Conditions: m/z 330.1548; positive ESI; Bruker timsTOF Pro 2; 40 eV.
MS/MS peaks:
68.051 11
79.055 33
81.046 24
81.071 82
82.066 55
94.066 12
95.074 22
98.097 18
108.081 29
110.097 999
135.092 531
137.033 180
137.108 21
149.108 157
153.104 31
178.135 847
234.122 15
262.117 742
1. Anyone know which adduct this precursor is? [M+H]+
2. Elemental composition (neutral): C14H18F3N5O
3. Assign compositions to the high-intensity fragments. 262.117 C11H15F3N3O+, 137.033 C4H4F3N2+, 110.097 C7H12N+, 82.066 C5H8N+, 81.071 C6H9+
4. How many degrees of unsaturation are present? 7
5. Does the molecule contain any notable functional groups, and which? tertiary amine; piperidine; pyrazole; trifluoromethyl
6. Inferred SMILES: FC(F)(F)Cc1noc(CN2CCC(Cn3cccn3)CC2)n1
7. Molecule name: 4-[(1H-pyrazol-1-yl)methyl]-1-{[3-(2,2,2-trifluoroethyl)-1,2,4-oxadiazol-5-yl]methyl}piperidine
